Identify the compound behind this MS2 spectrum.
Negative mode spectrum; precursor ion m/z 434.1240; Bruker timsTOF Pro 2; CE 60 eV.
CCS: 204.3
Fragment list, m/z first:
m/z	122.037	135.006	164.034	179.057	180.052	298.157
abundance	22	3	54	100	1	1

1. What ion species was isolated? [M+HCOO]-
2. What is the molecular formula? C18H20ClN5O3
3. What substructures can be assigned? amide, benzene ring, imidazole, pyrimidine, aryl chloride
4. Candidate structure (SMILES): Cn1c(=O)c2c(ncn2CCCC(=O)NCc2cccc(Cl)c2)n(C)c1=O
